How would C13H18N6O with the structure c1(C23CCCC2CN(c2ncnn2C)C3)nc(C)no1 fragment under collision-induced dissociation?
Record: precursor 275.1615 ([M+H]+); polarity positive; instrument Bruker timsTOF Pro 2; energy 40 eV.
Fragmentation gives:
strong (>30%): 93.070 99.067 111.067 191.130
medium (5-30%): 77.039 79.054 81.070 91.054 108.081 109.051 125.083 149.082 162.103 163.098 165.103 174.103 218.141 219.124 275.161
weak (<5%): 137.082
